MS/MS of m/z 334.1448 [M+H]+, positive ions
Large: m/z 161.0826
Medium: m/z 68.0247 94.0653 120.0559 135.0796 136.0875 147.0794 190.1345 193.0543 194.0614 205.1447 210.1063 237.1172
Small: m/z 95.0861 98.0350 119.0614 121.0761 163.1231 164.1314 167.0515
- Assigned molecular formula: C14H19N7OS
- Report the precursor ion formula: C14H20N7OS+
- Major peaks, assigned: 205.1447 C11H17N4+, 193.0543 C8H9N4S+, 161.0826 C8H9N4+
- Which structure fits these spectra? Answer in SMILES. CCCCc1c(C)nc2nc(SCc3nc(=O)[nH][nH]3)nn2c1C
- Instrument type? Bruker timsTOF Pro 2
- Collision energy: 60 eV
- CCS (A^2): 183.2
